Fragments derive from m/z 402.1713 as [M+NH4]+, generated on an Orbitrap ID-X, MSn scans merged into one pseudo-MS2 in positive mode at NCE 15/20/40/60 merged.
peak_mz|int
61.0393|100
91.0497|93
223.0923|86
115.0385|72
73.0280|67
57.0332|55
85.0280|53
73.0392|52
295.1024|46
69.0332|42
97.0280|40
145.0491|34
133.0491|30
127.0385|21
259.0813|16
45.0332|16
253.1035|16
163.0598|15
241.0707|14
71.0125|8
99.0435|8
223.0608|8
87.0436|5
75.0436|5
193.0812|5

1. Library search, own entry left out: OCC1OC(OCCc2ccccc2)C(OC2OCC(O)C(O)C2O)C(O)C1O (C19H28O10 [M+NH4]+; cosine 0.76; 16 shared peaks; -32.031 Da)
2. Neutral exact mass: 384.1380
3. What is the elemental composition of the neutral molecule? C13H24N2O11
4. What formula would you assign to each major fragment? 223.0923 C7H15N2O6+, 115.0385 C5H7O3+, 91.0497 C2H7N2O2+, 85.0280 C4H5O2+, 73.0392 C2H5N2O+, 73.0280 C3H5O2+, 61.0393 CH5N2O+, 57.0332 C3H5O+
5. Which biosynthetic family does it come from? Alkaloids > Pseudoalkaloids > Azo and Azoxy alkaloids
6. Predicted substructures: alcohol, glycoside
7. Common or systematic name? Macrozamin
8. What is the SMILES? C[N+]([O-])=NCOC1OC(COC2OCC(O)C(O)C2O)C(O)C(O)C1O
